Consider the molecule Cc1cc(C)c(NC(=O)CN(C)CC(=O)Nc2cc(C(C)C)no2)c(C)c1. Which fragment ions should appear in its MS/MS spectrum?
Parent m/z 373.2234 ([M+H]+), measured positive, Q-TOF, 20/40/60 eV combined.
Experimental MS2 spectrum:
373.2244 [0.11] 219.1498 [1.00] 210.1240 [0.25] 161.0843 [0.07] 148.1125 [0.61] 139.0872 [0.03] 119.0859 [0.04]
Ion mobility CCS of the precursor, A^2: 200.4
